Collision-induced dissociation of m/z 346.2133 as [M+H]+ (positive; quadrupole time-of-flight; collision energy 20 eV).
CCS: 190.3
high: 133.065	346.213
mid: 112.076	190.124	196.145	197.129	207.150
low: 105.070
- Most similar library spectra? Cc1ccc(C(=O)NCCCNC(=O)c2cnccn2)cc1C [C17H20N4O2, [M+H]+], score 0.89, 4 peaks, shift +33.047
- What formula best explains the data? C19H27N3O3
- Predicted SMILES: CCc1ccc(C(=O)NC(C)CNC(=O)C2CCCC(=O)N2C)cc1
